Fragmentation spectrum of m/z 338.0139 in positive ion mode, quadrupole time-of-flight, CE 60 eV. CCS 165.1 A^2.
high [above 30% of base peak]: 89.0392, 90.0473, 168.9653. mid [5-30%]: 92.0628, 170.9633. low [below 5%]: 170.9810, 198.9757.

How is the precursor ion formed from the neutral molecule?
[M+H]+
Assigned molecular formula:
C13H12BrN3O3
Identify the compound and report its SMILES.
COc1ccc(Br)cc1Cn1nc(C(N)=O)ccc1=O
